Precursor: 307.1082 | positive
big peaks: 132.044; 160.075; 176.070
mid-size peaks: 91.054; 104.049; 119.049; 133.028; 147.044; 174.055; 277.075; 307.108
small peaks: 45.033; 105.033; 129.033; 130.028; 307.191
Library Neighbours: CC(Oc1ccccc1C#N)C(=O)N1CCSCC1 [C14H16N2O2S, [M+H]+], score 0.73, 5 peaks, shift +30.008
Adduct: [M+H-H2O]+
Neutral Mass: 324.1110
Formula: C18H16N2O4
Fragments: 176.070 C10H10NO2+; 174.055 C10H8NO2+; 160.075 C10H10NO+; 133.028 C8H5O2+; 132.044 C8H6NO+
Diagnostic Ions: 105.033 = benzoyl; 91.054 = benzyl/tropylium
Smiles: O=C1c2ccccc2C(O)N1CCN1C(=O)c2ccccc2C1O
Instrument: Orbitrap ID-X
Collision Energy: merged NCE 20/30/60
